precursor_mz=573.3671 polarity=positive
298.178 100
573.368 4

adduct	[2M+Na]+
formula	C17H25NO2
fragments	298.178 C17H25NNaO2+
instrument	Bruker timsTOF Pro 2
collision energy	stepped 20/40/60 eV
ccs	245.1
